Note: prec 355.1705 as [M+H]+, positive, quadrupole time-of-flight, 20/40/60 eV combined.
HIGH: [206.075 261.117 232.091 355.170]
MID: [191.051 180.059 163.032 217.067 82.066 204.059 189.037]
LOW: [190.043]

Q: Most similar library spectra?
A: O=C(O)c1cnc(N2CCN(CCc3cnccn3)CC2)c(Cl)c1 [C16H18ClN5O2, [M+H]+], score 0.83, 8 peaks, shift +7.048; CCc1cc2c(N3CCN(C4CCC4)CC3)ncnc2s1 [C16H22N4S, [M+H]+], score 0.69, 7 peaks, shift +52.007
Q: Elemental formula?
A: C18H22N6S
Q: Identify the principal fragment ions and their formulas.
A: 261.117 C13H17N4S+; 232.091 C12H14N3S+; 206.075 C10H12N3S+
Q: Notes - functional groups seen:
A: tertiary amine; piperazine; thiophene; pyrimidine
Q: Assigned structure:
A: CCc1cc2c(N3CCN(CCc4cnccn4)CC3)ncnc2s1
